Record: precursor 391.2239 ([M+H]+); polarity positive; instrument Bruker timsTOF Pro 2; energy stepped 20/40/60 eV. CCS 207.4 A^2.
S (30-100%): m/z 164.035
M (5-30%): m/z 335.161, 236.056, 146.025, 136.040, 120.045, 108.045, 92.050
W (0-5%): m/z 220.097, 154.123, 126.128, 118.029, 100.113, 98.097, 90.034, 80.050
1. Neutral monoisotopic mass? 390.2155
2. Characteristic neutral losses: C4H8 (butene) to 335.161
3. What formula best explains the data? C21H30N2O5
4. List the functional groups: ester, amide, carbamate, benzene ring, piperidine
5. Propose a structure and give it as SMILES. CC1CCN(C(=O)C(C)OC(=O)c2cccc(NC(=O)OC(C)(C)C)c2)CC1
